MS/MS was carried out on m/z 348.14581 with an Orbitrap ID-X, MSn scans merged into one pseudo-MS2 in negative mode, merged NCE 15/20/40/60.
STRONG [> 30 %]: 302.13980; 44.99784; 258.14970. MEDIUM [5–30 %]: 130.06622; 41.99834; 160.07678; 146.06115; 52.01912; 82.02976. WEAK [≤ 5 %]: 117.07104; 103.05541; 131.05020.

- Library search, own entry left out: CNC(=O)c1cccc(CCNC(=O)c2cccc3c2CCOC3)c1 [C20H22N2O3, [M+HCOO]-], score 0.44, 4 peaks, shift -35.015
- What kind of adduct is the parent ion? [M+HCOO]-
- Which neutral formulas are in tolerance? C10H21N7O2S (-0.5 ppm), C9H23ClFN5O3 (+0.9 ppm), C17H21NO4 (+1.8 ppm), C14H22FNO5 (-2.0 ppm), C15H26FNS2 (-4.8 ppm); 11 CHNOPSFCl formulas within 5 ppm
- Formula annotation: C17H21NO4
- Peak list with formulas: 302.13980 C17H20NO4-; 258.14970 C16H20NO2-; 160.07678 C10H10NO-; 146.06115 C9H8NO-; 130.06622 C9H8N-; 52.01912 C3H2N-; 44.99784 CHO2-; 41.99834 CNO-
- Total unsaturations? 8
- Identify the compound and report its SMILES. O=C1OC(C(=O)NCC2(O)CCCCC2)Cc2ccccc21
